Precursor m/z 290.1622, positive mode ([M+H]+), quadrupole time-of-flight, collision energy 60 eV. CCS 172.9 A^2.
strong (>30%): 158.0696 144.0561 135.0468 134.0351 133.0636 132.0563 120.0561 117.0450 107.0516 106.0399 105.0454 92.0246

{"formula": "C14H19N5O2", "smiles": "COC1CN(c2cncc(-n3ccnc3C)n2)CC1OC"}
